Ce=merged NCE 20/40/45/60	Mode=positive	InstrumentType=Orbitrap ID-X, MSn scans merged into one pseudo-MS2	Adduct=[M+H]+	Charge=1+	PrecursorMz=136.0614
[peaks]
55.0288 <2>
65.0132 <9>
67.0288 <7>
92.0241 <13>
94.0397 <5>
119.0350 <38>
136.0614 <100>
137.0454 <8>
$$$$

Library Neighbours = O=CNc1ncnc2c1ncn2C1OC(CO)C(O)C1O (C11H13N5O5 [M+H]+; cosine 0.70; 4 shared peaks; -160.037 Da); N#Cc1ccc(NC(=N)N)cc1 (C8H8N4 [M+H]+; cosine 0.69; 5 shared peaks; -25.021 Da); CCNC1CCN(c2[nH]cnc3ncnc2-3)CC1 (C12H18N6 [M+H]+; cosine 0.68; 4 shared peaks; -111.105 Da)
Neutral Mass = 135.0545
Formula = C5H5N5
Class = Purines and purine derivatives
Np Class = Alkaloids; Pseudoalkaloids
Smiles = Nc1ncnc2nc[nH]c12
Name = adenine
Reported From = Homo sapiens, Escherichia coli, Caenorhabditis elegans and others
